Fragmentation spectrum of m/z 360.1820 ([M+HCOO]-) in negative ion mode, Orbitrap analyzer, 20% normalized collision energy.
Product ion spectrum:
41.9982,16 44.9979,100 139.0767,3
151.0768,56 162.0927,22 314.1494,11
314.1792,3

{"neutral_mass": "315.1834", "formula": "C19H25NO3", "precursor_ion": "C20H26NO5-", "fragments": "162.0927 C10H12NO-, 151.0768 C9H11O2-, 139.0767 C8H11O2-, 41.9982 CNO-", "rdbe": "8", "smiles": "CCC(C(=O)NCCC(O)c1cc(C)oc1C)c1ccccc1"}
